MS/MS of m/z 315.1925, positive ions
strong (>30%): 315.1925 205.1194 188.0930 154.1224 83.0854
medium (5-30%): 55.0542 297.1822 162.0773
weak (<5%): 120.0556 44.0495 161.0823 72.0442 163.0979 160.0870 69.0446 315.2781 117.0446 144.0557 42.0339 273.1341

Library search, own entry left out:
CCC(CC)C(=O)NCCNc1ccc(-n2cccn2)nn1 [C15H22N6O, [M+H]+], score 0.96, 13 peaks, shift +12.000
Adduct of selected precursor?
[M+H]+
Assigned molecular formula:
C16H22N6O
Write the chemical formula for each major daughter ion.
297.1822 C16H21N6+, 205.1194 C9H13N6+, 188.0930 C9H10N5+, 162.0773 C7H8N5+, 154.1224 C9H16NO+, 120.0556 C6H6N3+, 83.0854 C6H11+, 55.0542 C4H7+
Annotated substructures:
amide; pyrazole
Annotated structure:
O=C(NCCNc1ccc(-n2cccn2)nn1)C1CCCCC1
What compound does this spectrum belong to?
N-(2-((6-(1H-pyrazol-1-yl)pyridazin-3-yl)amino)ethyl)cyclohexanecarboxamide
MS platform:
Orbitrap ID-X
Collision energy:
stepped or merged NCE 20/30/60
